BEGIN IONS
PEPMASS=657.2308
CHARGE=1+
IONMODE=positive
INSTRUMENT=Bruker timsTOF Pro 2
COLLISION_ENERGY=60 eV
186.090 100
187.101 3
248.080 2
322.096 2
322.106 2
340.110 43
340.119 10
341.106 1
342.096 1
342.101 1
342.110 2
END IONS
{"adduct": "[2M+Na]+", "neutral_mass": "317.1198", "formula": "C16H19N3O2S", "smiles": "O=C(NCCc1nccs1)N1CCc2ccccc2C1CO"}
